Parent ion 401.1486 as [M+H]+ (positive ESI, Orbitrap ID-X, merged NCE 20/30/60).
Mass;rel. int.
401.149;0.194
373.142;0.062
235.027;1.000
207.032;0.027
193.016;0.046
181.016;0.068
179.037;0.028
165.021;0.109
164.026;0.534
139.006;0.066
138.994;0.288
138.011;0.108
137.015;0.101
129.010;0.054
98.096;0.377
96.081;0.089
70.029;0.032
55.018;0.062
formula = C19H21ClN6O2
smiles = C(C1CCN(C(=O)CCc2nnc(-c3ccc(Cl)cc3)o2)CC1)n1ccnn1
